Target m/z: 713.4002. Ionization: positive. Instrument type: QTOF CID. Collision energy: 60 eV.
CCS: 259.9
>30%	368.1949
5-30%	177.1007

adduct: [2M+Na]+
formula: C19H27N3O3
precursor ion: C38H54N6NaO6+
rdbe: 8
smiles: Cc1cccc(OCC(C)NC(=O)N2CC3CCCC3(C(N)=O)C2)c1
